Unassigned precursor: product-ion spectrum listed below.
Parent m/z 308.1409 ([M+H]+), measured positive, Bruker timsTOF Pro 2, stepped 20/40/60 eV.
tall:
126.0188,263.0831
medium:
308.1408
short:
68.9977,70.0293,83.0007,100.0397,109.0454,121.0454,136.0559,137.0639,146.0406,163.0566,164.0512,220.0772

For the [M+H]+ case the neutral comes to 308.1409 - 1.0073 = 307.1336 Da.
Accurate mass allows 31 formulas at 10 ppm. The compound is C15H18FN3O3 (+1.3 ppm, 8 rings plus double bonds).
Assigned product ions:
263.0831 C13H12FN2O3+, loss of dimethylamine or ethylamine (C2H7N)
126.0188 C5H4NO3+, loss of C10H15FN2
83.0007 C3HNO2+, loss of C12H18FN2O
Which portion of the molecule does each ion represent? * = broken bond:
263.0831 *C(CNC(=O)c1cc(OC)no1)c1cccc(F)c1
126.0188 *C(=O)c1cc(OC)no1
83.0007 *Oc1cc(*)on1
Output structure COc1cc(C(=O)NCC(c2cccc(F)c2)N(C)C)on1, formula C15H18FN3O3.
